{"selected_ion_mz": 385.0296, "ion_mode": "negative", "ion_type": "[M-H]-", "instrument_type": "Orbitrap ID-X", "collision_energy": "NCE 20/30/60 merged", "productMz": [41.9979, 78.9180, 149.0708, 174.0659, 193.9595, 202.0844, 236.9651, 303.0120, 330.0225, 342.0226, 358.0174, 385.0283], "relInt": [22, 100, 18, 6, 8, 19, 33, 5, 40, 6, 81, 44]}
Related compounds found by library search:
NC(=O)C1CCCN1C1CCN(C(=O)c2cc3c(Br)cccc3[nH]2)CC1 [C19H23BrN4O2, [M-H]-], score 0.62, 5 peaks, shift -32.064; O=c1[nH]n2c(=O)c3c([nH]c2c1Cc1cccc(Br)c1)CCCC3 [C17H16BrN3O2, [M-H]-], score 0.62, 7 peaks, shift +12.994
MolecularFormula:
C17H15BrN4O2
Neutral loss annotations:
CHN (hydrogen cyanide) to 358.0174
Key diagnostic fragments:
78.9180 = bromide, 41.9979 = cyanate
What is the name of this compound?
4-[2-(4-bromophenyl)-2-oxoethyl]-5,6,7,8-tetrahydro[1,2,4]triazolo[5,1-b]quinazolin-9(4H)-one
Top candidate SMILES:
O=C(Cn1c2c(c(=O)n3ncnc13)CCCC2)c1ccc(Br)cc1
